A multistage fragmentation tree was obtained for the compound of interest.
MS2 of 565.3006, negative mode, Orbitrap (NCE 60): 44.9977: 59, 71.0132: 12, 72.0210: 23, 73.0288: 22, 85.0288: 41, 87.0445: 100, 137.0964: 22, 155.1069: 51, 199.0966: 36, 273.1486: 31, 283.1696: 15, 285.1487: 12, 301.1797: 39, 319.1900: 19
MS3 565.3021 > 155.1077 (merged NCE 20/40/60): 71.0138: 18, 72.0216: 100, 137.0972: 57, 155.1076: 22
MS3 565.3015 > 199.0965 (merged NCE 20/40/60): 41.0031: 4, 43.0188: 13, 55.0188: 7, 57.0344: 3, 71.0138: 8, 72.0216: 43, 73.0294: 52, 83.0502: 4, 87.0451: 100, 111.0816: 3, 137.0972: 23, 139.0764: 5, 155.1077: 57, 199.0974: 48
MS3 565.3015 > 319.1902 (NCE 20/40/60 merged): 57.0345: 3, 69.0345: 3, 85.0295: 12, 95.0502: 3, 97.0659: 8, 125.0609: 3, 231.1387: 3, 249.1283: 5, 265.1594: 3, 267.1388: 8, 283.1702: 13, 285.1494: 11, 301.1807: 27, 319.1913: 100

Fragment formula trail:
C30H45O10- -(C21H30O8)-> C9H15O2-
C30H45O10- -(C20H30O6)-> C10H15O4-
C30H45O10- -(C11H18O6)-> C19H27O4-
Adduct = [M+HCOO]-
Formula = C29H44O8
Class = Triterpenoids
Np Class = Terpenoids; Steroids; Ecdysteroids
Smiles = CC1OC(=O)C(C)C1CC(O)C(C)(O)C1CCC2(O)C3=CC(=O)C4CC(O)C(O)CC4(C)C3CCC12C
Name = Cyasterone
